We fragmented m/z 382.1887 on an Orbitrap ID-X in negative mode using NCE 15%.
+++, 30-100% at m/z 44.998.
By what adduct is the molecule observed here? [M+HCOO]-. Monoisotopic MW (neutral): 337.1903. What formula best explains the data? C19H23N5O. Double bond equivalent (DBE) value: 11. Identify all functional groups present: alcohol, benzene ring. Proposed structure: CN(CC1CCCCC1O)c1ccc2nnc(-c3ccccc3)n2n1.
